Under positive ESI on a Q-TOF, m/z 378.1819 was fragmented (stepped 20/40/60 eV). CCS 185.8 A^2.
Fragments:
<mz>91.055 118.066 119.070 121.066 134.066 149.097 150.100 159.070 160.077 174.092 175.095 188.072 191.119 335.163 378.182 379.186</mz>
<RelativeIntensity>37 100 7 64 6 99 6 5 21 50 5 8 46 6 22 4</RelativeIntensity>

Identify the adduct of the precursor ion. [M+H]+. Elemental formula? C22H23N3O3. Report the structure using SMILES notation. COc1ccccc1C(C)(C)c1noc(C2Cc3ccccc3N2C(C)=O)n1.
